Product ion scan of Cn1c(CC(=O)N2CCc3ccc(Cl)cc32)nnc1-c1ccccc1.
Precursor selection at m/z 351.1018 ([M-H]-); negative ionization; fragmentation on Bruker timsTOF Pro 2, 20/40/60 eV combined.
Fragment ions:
152.0276 <11>
170.0721 <50>
198.0669 <100>
351.1022 <4>
Ion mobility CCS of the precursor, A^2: 190.3
